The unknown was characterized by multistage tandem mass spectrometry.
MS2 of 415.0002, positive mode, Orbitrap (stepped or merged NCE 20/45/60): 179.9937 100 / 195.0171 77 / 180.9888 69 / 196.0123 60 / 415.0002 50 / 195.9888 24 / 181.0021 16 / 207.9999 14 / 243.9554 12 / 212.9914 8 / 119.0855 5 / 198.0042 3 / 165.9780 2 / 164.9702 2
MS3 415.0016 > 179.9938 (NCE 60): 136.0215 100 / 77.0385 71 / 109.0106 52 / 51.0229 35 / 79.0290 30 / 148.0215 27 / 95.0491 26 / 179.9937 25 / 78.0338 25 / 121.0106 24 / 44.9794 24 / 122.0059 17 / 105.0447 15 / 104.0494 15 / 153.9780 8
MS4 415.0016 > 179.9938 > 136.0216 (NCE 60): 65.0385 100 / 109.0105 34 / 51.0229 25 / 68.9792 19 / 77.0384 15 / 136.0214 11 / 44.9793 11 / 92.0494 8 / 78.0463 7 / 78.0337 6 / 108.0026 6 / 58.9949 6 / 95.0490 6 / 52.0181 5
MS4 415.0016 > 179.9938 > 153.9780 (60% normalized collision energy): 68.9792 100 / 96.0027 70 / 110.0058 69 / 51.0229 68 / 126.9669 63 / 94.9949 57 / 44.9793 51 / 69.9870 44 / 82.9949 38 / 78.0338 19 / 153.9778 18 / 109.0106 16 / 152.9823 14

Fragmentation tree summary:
C16H16ClN2O3S3+ -(C8H10ClNO3S)-> C8H6NS2+ -(CS)-> C7H6NS+
C16H16ClN2O3S3+ -(C8H10ClNO3S)-> C8H6NS2+ -(C2H2)-> C6H4NS2+
ADDUCT	[M+H]+
FORMULA	C16H15ClN2O3S3
SMILES	CSc1nc2ccc(S(=O)(=O)NCCOc3ccc(Cl)cc3)cc2s1
